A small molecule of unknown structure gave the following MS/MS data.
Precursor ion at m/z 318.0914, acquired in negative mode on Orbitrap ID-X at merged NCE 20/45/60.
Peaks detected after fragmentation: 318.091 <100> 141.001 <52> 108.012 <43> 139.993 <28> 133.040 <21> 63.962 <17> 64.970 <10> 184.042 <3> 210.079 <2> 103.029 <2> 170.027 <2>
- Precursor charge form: [M-H]-
- Neutral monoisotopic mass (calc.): 319.0991
- What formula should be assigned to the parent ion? C15H16N3O3S-
- Which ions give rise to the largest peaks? 141.001 C6H5O2S-; 133.040 C7H5N2O-; 108.012 C2H6NO2S-; 64.970 HO2S-; 63.962 O2S-
- Deduce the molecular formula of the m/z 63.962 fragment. O2S-
- Precursor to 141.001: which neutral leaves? C9H11N3O
- Neutral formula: C15H17N3O3S
- Calculate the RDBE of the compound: 9
- Which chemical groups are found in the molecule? amide, sulfonamide, benzene ring, pyridine
- Molecular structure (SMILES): c1(CNC(=O)c2ccc(S(=O)(=O)N(C)C)cc2)ccccn1
- So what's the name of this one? 4-(dimethylsulfamoyl)-N-(pyridin-2-ylmethyl)benzamide
